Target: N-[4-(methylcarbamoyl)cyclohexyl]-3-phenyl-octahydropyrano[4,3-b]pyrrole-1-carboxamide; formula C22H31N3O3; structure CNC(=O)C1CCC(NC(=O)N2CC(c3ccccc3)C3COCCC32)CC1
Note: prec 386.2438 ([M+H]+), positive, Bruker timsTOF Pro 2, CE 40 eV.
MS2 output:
83.085 | 20 "C6H11+"; 91.054 | 11 "C7H7+"; 117.070 | 26 "C9H9+"; 129.070 | 18 "C10H9+"; 131.086 | 19 "C10H11+"; 139.123 | 25 "C8H15N2+"; 140.108 | 100 "C8H14NO+"; 141.071 | 43 "C11H9+"; 143.086 | 45 "C11H11+"; 146.060 | 14 "C9H8NO+"; 157.101 | 14 "C12H13+"; 169.102 | 35 "C13H13+"; 183.114 | 27 "C9H15N2O2+"; 204.139 | 88 "C13H18NO+"; 212.108 | 10 "C14H14NO+"; 230.117 | 14 "C14H16NO2+"
Ion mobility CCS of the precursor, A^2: 202.9
